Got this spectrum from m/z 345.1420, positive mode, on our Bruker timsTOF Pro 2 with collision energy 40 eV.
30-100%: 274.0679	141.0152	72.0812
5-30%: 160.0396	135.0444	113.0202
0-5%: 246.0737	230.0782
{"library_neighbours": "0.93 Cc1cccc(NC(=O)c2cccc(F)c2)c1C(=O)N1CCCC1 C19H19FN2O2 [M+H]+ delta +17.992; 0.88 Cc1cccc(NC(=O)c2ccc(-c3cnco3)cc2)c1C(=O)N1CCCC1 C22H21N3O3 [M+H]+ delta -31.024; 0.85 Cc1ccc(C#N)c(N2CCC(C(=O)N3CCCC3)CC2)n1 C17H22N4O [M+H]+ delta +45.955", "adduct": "[M+H]+", "formula": "C19H18F2N2O2", "groups": "amide; benzene ring; pyrrolidine; aryl fluoride", "smiles": "c1(F)cc(F)cc(C(=O)Nc2cccc(C)c2C(=O)N2CCCC2)c1", "name": "3,5-difluoro-N-[3-methyl-2-(pyrrolidine-1-carbonyl)phenyl]benzamide"}
